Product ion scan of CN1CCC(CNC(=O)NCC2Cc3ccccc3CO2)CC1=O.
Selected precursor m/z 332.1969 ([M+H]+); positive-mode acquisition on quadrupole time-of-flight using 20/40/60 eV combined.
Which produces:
{"peak_mz": [143.118,126.092,164.107,332.197,169.098,117.070,146.097,82.065], "abundance": [100,58,32,21,20,19,17,16]}
Ion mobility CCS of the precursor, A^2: 179.1
